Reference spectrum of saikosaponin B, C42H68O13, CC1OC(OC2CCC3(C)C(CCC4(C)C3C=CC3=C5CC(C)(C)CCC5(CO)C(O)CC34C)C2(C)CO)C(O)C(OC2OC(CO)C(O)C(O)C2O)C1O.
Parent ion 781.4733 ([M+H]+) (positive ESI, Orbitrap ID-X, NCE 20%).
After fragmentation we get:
m/z,Abundance,label
75.043,0.08,C3H7O2+
85.028,0.05,C4H5O2+
129.054,0.03,C6H9O3+
145.049,0.05,C6H9O4+
147.064,0.04,C6H11O4+
149.132,0.04,C11H17+
187.148,0.03,C14H19+
193.158,0.06,C13H21O+
205.158,0.03,C14H21O+
233.190,0.03,C16H25O+
241.194,0.04,C18H25+
271.206,0.03,C19H27O+
379.299,0.05,C27H39O+
389.320,0.05,C29H41+
397.309,0.06,C27H41O2+
407.331,0.20,C29H43O+
419.330,0.17,C30H43O+
425.340,0.07,C29H45O2+
437.341,0.48,C30H45O2+
455.352,1.00,C30H47O3+
